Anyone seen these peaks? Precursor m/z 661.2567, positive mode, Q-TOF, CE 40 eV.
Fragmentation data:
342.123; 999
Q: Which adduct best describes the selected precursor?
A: [2M+Na]+
Q: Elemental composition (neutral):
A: C16H18FN3O3
Q: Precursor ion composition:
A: C32H36F2N6NaO6+
